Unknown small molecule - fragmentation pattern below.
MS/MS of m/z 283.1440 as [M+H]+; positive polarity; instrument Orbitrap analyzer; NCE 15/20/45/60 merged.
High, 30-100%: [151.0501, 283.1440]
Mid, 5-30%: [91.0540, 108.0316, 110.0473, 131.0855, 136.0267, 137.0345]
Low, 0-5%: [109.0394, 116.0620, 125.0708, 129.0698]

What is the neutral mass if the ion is [M+H]+? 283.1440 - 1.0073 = 282.1367 Da.
Against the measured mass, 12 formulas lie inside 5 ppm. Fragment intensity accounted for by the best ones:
C17H18N2O2 -0.4 ppm, 100%
C8H20FN6O2P -0.8 ppm, 49%
C7H16F2N8O2 +1.0 ppm, 49%
C14H19FN2O3 -4.4 ppm, 100%
Parsimony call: C17H18N2O2 (-0.4 ppm, RDBE 10) beats C14H19FN2O3, which covers the fragments equally but needs more heteroatom kinds.
Product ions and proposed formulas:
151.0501 C7H7N2O2+, loss of C10H12
137.0345 C6H5N2O2+, loss of C11H14
136.0267 C6H4N2O2+, loss of C11H15
131.0855 C10H11+, loss of C7H8N2O2
125.0708 C6H9N2O+, loss of C11H10O
110.0473 C5H6N2O+, loss of C12H13O
108.0316 C5H4N2O+, loss of C12H15O
91.0540 C7H7+, loss of C10H12N2O2; benzyl/tropylium
Matched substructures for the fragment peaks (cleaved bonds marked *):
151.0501 *C(=O)Nc1ccc(OC)nc1
137.0345 *Oc1ccc(NC(*)=O)cn1
136.0267 *Oc1ccc(NC(*)=O)cn1
131.0855 *C(c1ccccc1)C1CC1
These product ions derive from COc1ccc(NC(=O)C(c2ccccc2)C2CC2)cn1, molecular formula C17H18N2O2.
